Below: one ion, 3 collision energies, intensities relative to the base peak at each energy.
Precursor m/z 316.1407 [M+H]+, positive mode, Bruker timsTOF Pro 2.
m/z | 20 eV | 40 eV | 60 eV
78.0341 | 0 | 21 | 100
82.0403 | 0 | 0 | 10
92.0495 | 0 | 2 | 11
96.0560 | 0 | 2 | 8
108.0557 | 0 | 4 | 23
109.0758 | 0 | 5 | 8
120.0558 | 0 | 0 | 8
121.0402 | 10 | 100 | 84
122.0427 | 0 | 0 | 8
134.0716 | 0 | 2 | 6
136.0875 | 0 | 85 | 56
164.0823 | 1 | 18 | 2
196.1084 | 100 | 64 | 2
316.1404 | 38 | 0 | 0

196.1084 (C9H14N3O2+) is most intense at low collision energy but is overtaken by 78.0341 (C5H4N+) at high collision energy.
Major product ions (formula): 196.1084 C9H14N3O2+, 164.0823 C8H10N3O+, 136.0875 C7H10N3+, 121.0402 C6H5N2O+, 108.0557 C5H6N3+, 78.0341 C5H4N+. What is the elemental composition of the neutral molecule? C15H17N5O3. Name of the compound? methyl 3-[(pyridin-2-yl)carbamoyl]-5H,6H,7H,8H,9H-[1,2,4]triazolo[4,3-a]azepine-7-carboxylate. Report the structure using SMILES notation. COC(=O)C1CCc2nnc(C(=O)Nc3ccccn3)n2CC1.
